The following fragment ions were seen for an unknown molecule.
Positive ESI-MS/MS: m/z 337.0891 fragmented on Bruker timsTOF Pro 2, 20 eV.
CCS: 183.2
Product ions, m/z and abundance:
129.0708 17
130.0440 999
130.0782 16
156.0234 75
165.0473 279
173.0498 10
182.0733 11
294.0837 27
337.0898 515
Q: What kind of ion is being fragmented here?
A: [M+H]+
Q: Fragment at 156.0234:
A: C5H6N3OS+
Q: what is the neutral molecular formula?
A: C15H17ClN4OS
Q: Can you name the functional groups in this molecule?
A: urea; benzene ring; aryl chloride
Q: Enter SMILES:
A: N(C(=O)Nc1nnc(CC)s1)C(c1ccc(Cl)cc1)C1CC1
Q: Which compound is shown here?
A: 1-[(4-chlorophenyl)(cyclopropyl)methyl]-3-(5-ethyl-1,3,4-thiadiazol-2-yl)urea
